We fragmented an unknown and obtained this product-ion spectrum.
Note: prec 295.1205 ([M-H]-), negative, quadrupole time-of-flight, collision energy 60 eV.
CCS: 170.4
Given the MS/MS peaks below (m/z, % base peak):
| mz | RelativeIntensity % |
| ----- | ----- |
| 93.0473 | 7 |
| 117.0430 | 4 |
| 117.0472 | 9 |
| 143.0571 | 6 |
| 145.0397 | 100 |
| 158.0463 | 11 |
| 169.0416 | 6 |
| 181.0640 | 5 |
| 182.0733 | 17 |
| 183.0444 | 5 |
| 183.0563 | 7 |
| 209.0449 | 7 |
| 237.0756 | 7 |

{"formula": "C16H16N4O2", "name": "N-[2-(cyclopropylcarbamoyl)phenyl]-5-methylpyrazine-2-carboxamide", "smiles": "Cc1cnc(C(=O)Nc2ccccc2C(=O)NC2CC2)cn1"}
